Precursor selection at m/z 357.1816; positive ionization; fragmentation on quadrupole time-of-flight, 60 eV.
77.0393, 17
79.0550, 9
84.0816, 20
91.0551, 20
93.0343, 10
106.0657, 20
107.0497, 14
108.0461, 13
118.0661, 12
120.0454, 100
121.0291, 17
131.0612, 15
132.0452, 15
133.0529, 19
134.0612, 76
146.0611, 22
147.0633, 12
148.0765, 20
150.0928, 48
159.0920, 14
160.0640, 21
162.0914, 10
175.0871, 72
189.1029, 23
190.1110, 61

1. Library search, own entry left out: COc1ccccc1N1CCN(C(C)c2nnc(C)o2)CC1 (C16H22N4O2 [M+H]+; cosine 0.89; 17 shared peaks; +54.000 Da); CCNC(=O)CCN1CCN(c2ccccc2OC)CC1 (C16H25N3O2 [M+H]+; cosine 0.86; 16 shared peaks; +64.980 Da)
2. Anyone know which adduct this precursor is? [M+H]+
3. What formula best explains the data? C20H24N2O4
4. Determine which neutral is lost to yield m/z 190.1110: C9H11O3
5. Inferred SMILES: OC(=O)c1ccccc1OCCN1CCN(c2ccccc2OC)CC1
